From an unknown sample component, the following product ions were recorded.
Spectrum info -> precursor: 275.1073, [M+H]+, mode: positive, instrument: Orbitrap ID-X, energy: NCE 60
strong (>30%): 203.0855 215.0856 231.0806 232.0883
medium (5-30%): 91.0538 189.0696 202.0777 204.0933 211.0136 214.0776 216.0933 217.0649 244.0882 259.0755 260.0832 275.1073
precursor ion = C19H15O2+
neutral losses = CH3 (a methyl radical) to 260.0832
formula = C19H14O2
smiles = C=C=CC(=O)c1ccccc1C#Cc1ccc(OC)cc1
